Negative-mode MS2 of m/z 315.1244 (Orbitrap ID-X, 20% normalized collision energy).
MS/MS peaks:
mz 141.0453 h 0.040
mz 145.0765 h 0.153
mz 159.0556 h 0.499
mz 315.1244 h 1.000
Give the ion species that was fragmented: [M-H]-
What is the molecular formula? C19H16N4O
Chemical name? 1h-indole-7-carboxylic acid,[(1-methyl-1h-indol-3-yl)methylene]hydrazide
Please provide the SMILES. Cn1cc(C=NNC(=O)c2cccc3cc[nH]c23)c2ccccc21
